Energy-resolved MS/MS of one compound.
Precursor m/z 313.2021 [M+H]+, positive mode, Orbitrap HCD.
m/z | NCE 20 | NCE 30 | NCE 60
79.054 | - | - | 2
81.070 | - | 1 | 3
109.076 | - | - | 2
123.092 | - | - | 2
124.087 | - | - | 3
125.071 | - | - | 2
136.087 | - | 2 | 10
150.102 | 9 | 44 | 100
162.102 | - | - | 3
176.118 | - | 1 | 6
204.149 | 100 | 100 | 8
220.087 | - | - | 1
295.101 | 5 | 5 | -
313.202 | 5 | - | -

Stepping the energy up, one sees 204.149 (C12H18N3+) lose its lead to 150.102 (C8H12N3+).
Fragments: 204.149 C12H18N3+; 150.102 C8H12N3+; 136.087 C7H10N3+
Formula: C18H24N4O
Smiles: C1CC(COc2cccc(C)n2)CN(c2nc(C)cc(C)n2)C1
